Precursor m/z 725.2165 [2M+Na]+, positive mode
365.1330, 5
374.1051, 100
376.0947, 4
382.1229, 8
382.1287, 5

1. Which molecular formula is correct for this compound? C17H21NO5S
2. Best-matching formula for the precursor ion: C34H42N2NaO10S2+
3. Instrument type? Bruker timsTOF Pro 2
4. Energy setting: 20 eV
